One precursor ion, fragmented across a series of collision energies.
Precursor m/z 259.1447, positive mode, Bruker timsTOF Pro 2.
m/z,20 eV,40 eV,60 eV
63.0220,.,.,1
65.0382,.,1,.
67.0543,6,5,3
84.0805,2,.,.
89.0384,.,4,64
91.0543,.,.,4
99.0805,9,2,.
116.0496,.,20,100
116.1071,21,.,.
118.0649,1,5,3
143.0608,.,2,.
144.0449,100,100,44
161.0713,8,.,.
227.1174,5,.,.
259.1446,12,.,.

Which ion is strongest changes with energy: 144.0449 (C9H6NO+) at the low end, 116.0496 (C8H6N+) at the high end.
1. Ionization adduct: [M+H]+
2. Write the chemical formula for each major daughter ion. 144.0449 C9H6NO+; 116.1071 C6H14NO+; 116.0496 C8H6N+
3. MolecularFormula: C15H18N2O2
4. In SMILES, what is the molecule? COCC(NC(=O)c1c[nH]c2ccccc12)C1CC1
5. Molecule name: N-(1-cyclopropyl-2-methoxyethyl)-1H-indole-3-carboxamide
